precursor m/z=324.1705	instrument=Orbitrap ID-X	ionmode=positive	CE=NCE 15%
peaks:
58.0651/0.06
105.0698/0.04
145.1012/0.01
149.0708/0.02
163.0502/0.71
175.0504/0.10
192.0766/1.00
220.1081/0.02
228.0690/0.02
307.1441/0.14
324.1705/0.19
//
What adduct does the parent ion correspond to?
[M+H]+
What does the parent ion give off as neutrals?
H3N (ammonia) to 307.1441
Candidate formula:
C19H21N3O2
SMILES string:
c1c(NC(=O)N2CC(C)(C)C2c2ccccc2)cccc1C(N)=O
